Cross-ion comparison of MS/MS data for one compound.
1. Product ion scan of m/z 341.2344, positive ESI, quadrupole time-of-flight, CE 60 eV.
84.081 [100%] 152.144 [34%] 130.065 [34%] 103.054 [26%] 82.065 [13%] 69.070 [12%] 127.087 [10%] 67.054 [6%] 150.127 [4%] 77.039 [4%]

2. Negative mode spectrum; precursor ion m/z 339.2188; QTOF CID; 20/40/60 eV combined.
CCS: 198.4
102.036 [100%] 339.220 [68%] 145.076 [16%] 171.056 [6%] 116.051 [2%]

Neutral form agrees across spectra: 340.2271 from 341.2344 as [M+H]+; 340.2261 from 339.2188 as [M-H]-.
{"formula": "C20H28N4O", "fragments": "from the [M-H]- precursor, 171.056 C10H7N2O-; 145.076 C9H9N2-; 102.036 C7H4N-", "smiles": "N(C(=O)NC(C)c1cccc(C#N)c1)C1CCN(C2CCCC2)CC1"}
